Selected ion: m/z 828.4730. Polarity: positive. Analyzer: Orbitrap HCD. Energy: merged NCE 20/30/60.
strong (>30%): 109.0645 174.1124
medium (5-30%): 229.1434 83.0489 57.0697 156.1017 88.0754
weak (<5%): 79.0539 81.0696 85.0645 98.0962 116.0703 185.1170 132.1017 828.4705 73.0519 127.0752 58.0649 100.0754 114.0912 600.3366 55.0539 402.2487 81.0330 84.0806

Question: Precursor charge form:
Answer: [M+H]+
Question: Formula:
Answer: C42H69NO15
Question: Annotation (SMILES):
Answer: COC1C(OC(C)=O)CC(=O)OC(C)CC=CC=CC(O)C(C)CC(CC=O)C1OC1OC(C)C(OC2CC(C)(O)C(OC(=O)CC(C)C)C(C)O2)C(N(C)C)C1O
Question: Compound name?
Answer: josamycin
